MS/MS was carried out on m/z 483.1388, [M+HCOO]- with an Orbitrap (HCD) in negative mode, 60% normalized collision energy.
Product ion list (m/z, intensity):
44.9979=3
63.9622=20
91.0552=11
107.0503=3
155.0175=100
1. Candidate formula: C24H23FN2O3S
2. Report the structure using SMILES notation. Cc1ccc(S(=O)(=O)N2CCCc3cc(NC(=O)Cc4ccc(F)cc4)ccc32)cc1
